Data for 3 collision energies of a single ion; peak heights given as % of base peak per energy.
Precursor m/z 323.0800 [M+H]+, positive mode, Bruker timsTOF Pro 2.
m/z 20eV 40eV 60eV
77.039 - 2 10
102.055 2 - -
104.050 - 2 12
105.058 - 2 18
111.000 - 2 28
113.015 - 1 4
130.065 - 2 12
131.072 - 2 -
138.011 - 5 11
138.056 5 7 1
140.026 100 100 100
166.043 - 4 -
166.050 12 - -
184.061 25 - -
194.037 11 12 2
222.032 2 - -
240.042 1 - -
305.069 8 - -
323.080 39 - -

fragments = 194.037 C10H9ClNO+; 184.061 C8H10NO4+; 166.050 C8H8NO3+; 140.026 C7H7ClN+; 138.011 C7H5ClN+; 130.065 C9H8N+; 111.000 C6H4Cl+; 105.058 C7H7N+
formula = C15H15ClN2O4
smiles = c1cc(N2CC(C(=O)NC3(C(=O)O)CC3)CC2=O)ccc1Cl
